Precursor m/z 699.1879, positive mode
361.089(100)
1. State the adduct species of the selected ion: [2M+Na]+
2. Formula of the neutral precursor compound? C15H13F3N4O2
3. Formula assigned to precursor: C30H26F6N8NaO4+
4. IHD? 10
5. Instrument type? Bruker timsTOF Pro 2
6. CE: 40 eV
7. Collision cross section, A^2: 241.4
